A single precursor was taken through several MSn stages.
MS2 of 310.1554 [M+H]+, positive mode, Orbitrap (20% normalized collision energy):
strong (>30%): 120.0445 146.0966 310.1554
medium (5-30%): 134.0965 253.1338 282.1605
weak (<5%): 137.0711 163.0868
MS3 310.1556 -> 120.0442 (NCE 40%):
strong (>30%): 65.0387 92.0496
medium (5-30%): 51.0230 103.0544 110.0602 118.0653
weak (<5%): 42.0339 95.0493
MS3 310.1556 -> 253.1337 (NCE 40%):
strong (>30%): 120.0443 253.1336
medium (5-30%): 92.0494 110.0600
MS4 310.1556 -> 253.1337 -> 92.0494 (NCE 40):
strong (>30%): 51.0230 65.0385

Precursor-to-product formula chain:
C18H20N3O2+ -(C11H14N2O)-> C7H6NO+
C18H20N3O2+ -(C2H3NO)-> C16H17N2O+ -(C10H11NO)-> C6H6N+
What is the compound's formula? C18H19N3O2
Structure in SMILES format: c1(C(=O)N2CCN(c3ccc(C)cc3)C(=O)C2)ccc(C)nc1
